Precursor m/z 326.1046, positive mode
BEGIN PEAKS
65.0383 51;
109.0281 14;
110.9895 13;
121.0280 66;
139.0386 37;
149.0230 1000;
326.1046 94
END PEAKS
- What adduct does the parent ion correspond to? [M+H]+
- Provide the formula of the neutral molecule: C15H19NO5S
- Annotated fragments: 149.0230 C8H5O3+; 121.0280 C7H5O2+; 65.0383 C5H5+
- What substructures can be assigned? amide, sulfone, benzene ring
- Enter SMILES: c1cc(C(=O)N2CC(S(=O)(=O)CC(C)C)C2)cc2c1OCO2
- Instrument: Orbitrap ID-X
- CE: stepped or merged NCE 20/30/60
